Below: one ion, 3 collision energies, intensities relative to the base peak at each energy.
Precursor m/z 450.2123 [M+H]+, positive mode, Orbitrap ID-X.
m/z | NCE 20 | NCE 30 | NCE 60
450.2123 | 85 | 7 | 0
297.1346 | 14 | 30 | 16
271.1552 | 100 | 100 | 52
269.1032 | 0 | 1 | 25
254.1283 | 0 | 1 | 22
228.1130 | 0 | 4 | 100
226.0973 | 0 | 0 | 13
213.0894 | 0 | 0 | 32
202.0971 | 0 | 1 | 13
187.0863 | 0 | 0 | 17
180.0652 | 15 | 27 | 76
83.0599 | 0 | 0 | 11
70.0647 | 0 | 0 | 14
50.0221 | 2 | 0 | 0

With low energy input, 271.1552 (C15H19N4O+) is the prominent product ion; with high energy input, 228.1130 (C13H14N3O+) is.
Q: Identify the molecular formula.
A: C24H27N5O4
Q: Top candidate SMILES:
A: c1(OC)cc(NC(=O)N2CCN(c3ccc(-c4ccc(OC)cc4)nn3)CC2)cc(OC)c1
